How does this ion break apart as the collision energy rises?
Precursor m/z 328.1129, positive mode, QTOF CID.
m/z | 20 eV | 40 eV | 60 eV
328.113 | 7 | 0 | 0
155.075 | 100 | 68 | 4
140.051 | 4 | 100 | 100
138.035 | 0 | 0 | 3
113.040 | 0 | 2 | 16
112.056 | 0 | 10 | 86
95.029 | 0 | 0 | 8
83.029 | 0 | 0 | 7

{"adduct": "[M+H]+", "fragments": "140.051 C7H7FNO+; 113.040 C6H6FO+; 112.056 C6H7FN+", "formula": "C14H18FN3O3S", "name": "N-(4-fluoro-2-methoxyphenyl)-N-methyl-1-(propan-2-yl)-1H-imidazole-4-sulfonamide", "smiles": "C(C)(C)n1cnc(S(=O)(=O)N(C)c2ccc(F)cc2OC)c1"}
